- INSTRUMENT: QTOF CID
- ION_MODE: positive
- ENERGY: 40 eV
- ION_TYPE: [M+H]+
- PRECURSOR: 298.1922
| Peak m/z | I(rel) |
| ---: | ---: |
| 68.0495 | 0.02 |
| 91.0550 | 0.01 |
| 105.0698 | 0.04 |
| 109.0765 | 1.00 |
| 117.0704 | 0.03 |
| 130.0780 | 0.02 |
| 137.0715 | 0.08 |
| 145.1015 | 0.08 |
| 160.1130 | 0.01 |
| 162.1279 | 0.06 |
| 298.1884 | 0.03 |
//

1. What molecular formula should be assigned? C18H23N3O
2. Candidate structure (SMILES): Cc1ccccc1C1CCN(C(=O)Cc2c(C)n[nH]c2C)C1
